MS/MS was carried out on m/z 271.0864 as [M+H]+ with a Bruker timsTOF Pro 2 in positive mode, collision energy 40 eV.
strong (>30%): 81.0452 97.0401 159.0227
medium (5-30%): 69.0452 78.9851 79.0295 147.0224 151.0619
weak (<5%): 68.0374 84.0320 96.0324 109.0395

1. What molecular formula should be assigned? C10H14N4O3S
2. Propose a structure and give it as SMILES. CC(C)c1noc(Cn2ccnc2S(C)(=O)=O)n1
